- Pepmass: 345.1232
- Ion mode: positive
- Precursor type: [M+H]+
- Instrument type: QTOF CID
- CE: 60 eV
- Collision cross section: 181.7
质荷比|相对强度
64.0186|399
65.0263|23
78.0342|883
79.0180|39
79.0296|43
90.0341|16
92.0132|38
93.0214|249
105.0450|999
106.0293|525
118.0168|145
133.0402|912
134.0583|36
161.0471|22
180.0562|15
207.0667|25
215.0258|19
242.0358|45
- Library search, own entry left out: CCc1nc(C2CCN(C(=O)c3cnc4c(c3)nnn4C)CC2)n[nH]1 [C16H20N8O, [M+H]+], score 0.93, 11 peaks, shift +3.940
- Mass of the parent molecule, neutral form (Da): 344.1152
- Write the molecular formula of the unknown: C16H17ClN6O
- Elucidated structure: CC(C)Nc1c(Cl)cccc1NC(=O)c1cnc2c(c1)nnn2C
